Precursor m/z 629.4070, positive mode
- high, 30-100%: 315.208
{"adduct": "[2M+H]+", "neutral_mass": "314.1994", "formula": "C19H26N2O2", "fragments": "315.208 C19H27N2O2+", "instrument": "Bruker timsTOF Pro 2", "collision_energy": "20 eV", "ccs": "253.7"}
